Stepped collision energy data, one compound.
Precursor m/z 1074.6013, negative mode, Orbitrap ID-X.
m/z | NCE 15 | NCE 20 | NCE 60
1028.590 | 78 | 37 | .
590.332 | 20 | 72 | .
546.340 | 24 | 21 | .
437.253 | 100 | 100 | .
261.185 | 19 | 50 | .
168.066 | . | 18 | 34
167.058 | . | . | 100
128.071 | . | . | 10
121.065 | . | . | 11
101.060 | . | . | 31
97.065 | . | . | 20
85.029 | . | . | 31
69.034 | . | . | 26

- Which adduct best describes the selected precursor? [M+HCOO]-
- Major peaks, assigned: 101.060 C5H9O2-; 85.029 C4H5O2-; 69.034 C4H5O-
- Assigned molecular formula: C56H87NO16
- Likely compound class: Phenylpropanoids and polyketides > Macrolide lactams
- Assigned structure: COC1CC2CCC(C)C(O)(O2)C(=O)C(=O)N2CCCCC2C(=O)OC(C(C)CC2CCC(OC(=O)C(C)(CO)CO)C(OC)C2)CC(=O)C(C)C=C(C)C(O)C(OC)C(=O)C(C)CC(C)C=CC=CC=C1C
- What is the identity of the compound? Temsirolimus
